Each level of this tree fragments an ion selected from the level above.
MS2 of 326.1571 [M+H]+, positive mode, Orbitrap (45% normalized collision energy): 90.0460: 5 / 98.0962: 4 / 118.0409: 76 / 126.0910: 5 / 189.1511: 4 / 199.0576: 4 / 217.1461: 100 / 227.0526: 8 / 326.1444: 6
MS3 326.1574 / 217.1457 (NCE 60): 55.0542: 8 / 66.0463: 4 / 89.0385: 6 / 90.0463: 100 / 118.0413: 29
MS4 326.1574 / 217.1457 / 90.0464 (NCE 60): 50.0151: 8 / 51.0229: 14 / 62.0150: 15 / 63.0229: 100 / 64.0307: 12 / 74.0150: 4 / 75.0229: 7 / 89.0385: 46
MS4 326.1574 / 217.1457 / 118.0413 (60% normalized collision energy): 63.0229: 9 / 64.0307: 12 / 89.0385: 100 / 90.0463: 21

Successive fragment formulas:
C20H24NOS+, minus C6H5S gives C14H19NO+, minus C7H13NO gives C7H6+
C20H24NOS+, minus C6H5S gives C14H19NO+, minus C6H13N gives C8H6O+
1. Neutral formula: C20H23NOS
2. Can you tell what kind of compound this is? Benzenoids > Benzene and substituted derivatives > Benzoic acids and derivatives
3. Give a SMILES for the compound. O=C(c1ccc(CSc2ccccc2)cc1)N1CCCCCC1
